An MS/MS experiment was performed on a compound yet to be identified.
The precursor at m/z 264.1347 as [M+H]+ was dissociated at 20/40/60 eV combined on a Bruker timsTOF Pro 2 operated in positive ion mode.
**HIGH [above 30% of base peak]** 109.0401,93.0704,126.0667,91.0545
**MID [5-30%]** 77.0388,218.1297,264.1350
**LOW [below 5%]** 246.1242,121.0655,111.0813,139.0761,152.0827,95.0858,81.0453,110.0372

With [M+H]+ as the ion type, we get M = 264.1347 - 1.0073 = 263.1274.
Got 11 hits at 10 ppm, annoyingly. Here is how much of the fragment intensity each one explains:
C13H17N3O3 +1.6 ppm, 100%
C7H18N7O2P +5.6 ppm, 100%
C11H14FN7 -7.8 ppm, 40%
Equal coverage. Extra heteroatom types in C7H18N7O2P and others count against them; C13H17N3O3 stands (+1.6 ppm, RDBE 7).
Explained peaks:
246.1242 C13H16N3O2+, loss of water (H2O)
218.1297 C12H16N3O+, loss of formic acid (or H2O + CO) (CH2O2)
126.0667 C5H8N3O+, loss of C8H10O2
121.0655 C8H9O+, loss of C5H9N3O2
111.0813 C7H11O+, loss of C6H7N3O2
109.0401 C5H5N2O+, loss of C8H13NO2
93.0704 C7H9+, loss of C6H9N3O3
91.0545 C7H7+, loss of C6H11N3O3
77.0388 C6H5+, loss of C7H13N3O3
Interpreted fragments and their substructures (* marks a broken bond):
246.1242 *C(=O)C1CC2CC(NC(=O)c3n[nH]cc3C)C2C1
218.1297 *C1CC2CC(NC(=O)c3n[nH]cc3C)C2C1
126.0667 *NC(=O)c1n[nH]cc1C
121.0655 *C(=O)C1CC2CC(*)C2C1
Best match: Cc1c[nH]nc1C(=O)NC1CC2CC(C(=O)O)CC21 [C13H17N3O3]
